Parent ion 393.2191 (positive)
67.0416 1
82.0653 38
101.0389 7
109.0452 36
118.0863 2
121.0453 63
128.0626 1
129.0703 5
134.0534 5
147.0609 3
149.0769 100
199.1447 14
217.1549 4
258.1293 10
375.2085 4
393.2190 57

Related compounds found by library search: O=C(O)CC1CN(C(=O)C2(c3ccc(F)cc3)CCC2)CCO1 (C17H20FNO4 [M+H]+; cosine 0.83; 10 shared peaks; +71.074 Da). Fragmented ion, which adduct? [M+H]+. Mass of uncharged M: 392.2111. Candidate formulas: C21H29FN2O4 (+1.8 ppm), C15H30FN6O3P (+4.4 ppm), C29H28O (-5.6 ppm), C19H29ClN6O (+6.8 ppm); 61 CHNOPSFCl formulas within 10 ppm. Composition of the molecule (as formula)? C21H29FN2O4. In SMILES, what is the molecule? C(=O)(NCC1(O)CCN(C(=O)C2(c3ccc(F)cc3)CCC2)C1)C(O)C(C)C. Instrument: Bruker timsTOF Pro 2. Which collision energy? stepped 20/40/60 eV. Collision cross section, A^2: 192.9.
